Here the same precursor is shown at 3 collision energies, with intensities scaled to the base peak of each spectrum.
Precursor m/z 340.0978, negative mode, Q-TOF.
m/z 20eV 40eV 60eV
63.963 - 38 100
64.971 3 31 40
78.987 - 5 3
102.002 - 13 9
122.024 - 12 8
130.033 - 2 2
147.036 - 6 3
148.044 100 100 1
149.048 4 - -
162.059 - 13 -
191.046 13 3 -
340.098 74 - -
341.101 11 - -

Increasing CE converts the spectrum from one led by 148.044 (C5H10NO2S-) to one led by 63.963 (O2S-).
{"adduct": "[M-H]-", "fragments": "191.046 C9H7N2O3-, 162.059 C6H12NO2S-, 148.044 C5H10NO2S-, 122.024 C6H4NO2-, 102.002 C3H4NOS-, 64.971 HO2S-, 63.963 O2S-", "formula": "C14H19N3O5S", "smiles": "C(CS(=O)(=O)NCC1CCC1)NC(=O)c1ccc([N+](=O)[O-])cc1"}
